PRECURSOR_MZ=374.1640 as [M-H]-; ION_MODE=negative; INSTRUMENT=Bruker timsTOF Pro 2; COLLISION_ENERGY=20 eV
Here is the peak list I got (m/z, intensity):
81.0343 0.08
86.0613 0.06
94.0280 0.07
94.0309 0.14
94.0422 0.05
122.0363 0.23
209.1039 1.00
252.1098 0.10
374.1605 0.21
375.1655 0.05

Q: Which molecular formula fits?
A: C18H22FN5O3
Q: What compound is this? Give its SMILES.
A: O=C(NCCc1cccc(F)c1)Nc1ccn(CC(=O)N2CCOCC2)n1
